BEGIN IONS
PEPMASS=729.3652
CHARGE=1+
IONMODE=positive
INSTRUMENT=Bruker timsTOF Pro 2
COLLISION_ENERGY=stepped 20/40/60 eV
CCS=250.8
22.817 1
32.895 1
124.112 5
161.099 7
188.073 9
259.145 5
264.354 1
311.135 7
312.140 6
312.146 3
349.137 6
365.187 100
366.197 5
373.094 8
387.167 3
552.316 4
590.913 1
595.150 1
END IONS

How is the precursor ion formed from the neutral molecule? [2M+H]+
State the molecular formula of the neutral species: C22H24N2O3
Which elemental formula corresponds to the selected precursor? C44H49N4O6+
Main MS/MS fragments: 365.187 C22H25N2O3+
Please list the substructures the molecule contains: amide; lactam; benzene ring
Structure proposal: CC1(C)C(=O)Nc2cc(C(=O)NCc3ccccc3OCC3CC3)ccc21
